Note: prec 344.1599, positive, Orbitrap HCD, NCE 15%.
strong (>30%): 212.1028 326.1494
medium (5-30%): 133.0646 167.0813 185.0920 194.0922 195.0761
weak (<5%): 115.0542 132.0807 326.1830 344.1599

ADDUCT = [M+H]+
PRECURSOR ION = C18H22N3O4+
FORMULA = C18H21N3O4
SMILES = O=C1N(CC(=O)NC2c3ccccc3CC2O)C(=O)NC12CCCC2
